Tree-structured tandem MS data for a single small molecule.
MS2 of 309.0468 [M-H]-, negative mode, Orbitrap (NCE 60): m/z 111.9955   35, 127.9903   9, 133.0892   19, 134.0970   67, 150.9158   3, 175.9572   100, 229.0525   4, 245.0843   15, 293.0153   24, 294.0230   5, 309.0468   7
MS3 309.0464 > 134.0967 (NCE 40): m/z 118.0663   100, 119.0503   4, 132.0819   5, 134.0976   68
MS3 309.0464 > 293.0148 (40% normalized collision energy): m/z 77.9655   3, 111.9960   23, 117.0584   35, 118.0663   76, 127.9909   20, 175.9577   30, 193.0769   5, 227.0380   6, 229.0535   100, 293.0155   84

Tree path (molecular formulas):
C14H14ClN2O2S- -(C5H2ClNO2S)-> C9H12N-
C14H14ClN2O2S- -(CH4)-> C13H10ClN2O2S-
Formula	C14H15ClN2O2S
Smiles	CC(C)c1ccc(NS(=O)(=O)c2ccc(Cl)nc2)cc1
